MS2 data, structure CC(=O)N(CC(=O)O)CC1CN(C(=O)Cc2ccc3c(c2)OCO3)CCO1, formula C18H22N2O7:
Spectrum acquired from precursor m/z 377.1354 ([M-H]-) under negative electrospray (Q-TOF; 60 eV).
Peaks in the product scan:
big peaks (>30%): 72.0461 / 132.0216 / 133.0293 / 173.0928
mid-size peaks (5-30%): 77.0403 / 93.0345 / 105.0343 / 106.0420 / 107.0510 / 135.0467
small peaks (<5%): 74.0257 / 96.0467 / 114.0560 / 135.0421 / 135.0546 / 161.0233 / 161.0270 / 218.0831
